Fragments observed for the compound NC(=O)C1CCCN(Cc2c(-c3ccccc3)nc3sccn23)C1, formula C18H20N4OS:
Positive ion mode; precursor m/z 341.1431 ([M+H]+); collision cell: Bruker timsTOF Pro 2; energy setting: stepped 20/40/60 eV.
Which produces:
intense [30-100%]: 213.049
moderate [5-30%]: 84.081,98.061,141.103,186.038,201.049,215.047,341.143
faint [0-5%]: 112.076,128.050
